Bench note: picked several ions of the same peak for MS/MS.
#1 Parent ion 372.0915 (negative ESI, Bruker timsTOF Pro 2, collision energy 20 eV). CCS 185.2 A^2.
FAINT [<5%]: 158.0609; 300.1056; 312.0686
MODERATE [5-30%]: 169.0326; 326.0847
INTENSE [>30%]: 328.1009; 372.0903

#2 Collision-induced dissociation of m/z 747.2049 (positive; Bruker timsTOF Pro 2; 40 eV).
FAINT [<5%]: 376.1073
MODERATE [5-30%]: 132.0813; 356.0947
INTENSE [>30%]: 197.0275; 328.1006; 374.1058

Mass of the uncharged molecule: 373.0988 from 372.0915 as [M-H]-, 373.0988 from 747.2049 as [2M+H]+.
1. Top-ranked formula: C19H19NO5S
2. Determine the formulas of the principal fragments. from the [2M+H]+ precursor, 374.1058 C19H20NO5S+; 356.0947 C19H18NO4S+; 328.1006 C18H18NO3S+; 197.0275 C9H9O3S+; 132.0813 C9H10N+
3. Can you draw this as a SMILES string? c12ccccc1CN(C(=O)c1cc(S(C)(=O)=O)ccc1C)C(C(=O)O)C2
